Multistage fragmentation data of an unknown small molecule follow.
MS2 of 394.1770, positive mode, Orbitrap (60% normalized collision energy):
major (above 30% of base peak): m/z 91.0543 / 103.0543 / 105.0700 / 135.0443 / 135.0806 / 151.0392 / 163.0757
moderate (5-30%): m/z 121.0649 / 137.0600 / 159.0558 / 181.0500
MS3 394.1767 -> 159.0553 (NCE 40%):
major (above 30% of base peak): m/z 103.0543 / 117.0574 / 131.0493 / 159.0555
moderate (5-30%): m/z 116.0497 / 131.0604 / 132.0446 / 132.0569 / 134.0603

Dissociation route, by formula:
C22H24N3O4+ -(C13H17NO3)-> C9H7N2O+
1. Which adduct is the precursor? [M+H]+
2. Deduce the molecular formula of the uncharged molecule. C22H23N3O4
3. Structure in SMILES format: C=CCOc1cc(OC)ccc1C(=O)NC(C)c1nc(Cc2ccccc2)no1
